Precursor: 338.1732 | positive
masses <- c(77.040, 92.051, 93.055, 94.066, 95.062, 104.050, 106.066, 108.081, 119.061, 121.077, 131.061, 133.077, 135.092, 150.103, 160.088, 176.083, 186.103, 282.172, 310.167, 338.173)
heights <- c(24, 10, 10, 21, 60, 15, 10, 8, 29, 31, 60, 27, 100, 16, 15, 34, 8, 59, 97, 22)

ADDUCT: [M+H]+
FORMULA: C17H19N7O
DIAGNOSTIC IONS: 77.040 = phenyl
NAME: 1-{3-[(1-methyl-1H-pyrazol-4-yl)methyl]azetidin-1-yl}-2-(5-phenyl-1H-1,2,3,4-tetrazol-1-yl)ethan-1-one
SMILES: Cn1cc(CC2CN(C(=O)Cn3nnnc3-c3ccccc3)C2)cn1
INSTRUMENT: Bruker timsTOF Pro 2
COLLISION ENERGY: stepped 20/40/60 eV
CCS: 175.1
